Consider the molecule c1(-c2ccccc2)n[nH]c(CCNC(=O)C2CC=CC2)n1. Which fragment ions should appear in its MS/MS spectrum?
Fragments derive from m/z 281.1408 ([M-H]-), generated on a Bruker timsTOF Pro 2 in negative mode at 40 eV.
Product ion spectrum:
"115.0435","9"; "130.0666","3"; "157.0653","8"; "158.0725","100"; "170.0725","4"; "187.0994","36"
Ion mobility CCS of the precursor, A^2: 173.4
